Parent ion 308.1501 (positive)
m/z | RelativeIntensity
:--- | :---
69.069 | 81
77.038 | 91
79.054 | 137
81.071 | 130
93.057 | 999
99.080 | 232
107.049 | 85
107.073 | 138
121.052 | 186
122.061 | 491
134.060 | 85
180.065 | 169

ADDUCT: [M+H]+
NEUTRAL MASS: 307.1420
FORMULA: C16H21NO5
FRAGMENTS: 180.065 C9H10NO3+, 122.061 C7H8NO+, 121.052 C7H7NO+, 99.080 C6H11O+, 93.057 C6H7N+
GROUPS: carboxylic acid, amide, benzene ring
SMILES: Cc1cc(OCC(=O)O)ccc1NC(=O)C1(C)CCCOC1
INSTRUMENT: Bruker timsTOF Pro 2
COLLISION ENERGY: 60 eV
CCS: 175.0
